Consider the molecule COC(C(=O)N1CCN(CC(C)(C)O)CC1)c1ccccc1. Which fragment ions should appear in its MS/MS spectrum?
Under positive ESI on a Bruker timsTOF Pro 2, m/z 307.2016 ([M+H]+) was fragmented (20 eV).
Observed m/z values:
{"Mz": [275.176, 307.202, 247.181, 257.165, 156.126, 157.134, 289.191, 83.061, 121.065, 139.123, 204.102, 229.171],
 "ab": [100, 65, 54, 31, 21, 19, 13, 8, 8, 8, 3, 2],
 "ann": ["C16H23N2O2+", "C17H27N2O3+", "C15H23N2O+", "C16H21N2O+", "C8H16N2O+", "C8H17N2O+", "C17H25N2O2+", "C4H7N2+", "C8H9O+", "C8H15N2+", "C12H14NO2+", "C15H21N2+"]}
